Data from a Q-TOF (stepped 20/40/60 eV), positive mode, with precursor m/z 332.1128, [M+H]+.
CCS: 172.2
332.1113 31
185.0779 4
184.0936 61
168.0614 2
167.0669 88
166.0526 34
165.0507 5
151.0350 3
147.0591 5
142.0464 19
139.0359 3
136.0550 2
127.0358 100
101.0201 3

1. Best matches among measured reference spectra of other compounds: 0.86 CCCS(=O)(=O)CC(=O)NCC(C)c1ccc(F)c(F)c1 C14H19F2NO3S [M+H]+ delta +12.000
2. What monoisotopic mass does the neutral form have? 331.1054
3. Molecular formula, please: C15H19F2NO3S
4. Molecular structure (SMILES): CCCS(=O)(=O)CC(=O)NC(c1cc(F)ccc1F)C1CC1
